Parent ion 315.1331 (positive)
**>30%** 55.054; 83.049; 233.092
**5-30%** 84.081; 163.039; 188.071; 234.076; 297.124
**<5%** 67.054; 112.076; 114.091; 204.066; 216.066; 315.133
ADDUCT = [M+H]+
FORMULA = C17H18N2O4
FRAGMENTS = 297.124 C17H17N2O3+; 233.092 C12H13N2O3+; 188.071 C11H10NO2+; 84.081 C5H10N+; 83.049 C5H7O+; 55.054 C4H7+
GROUPS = amide; benzene ring
SMILES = c1cc2c(cc1-c1cc(CNC(=O)C3CCC3)no1)OCCO2
INSTRUMENT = Orbitrap ID-X
COLLISION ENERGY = NCE 30%
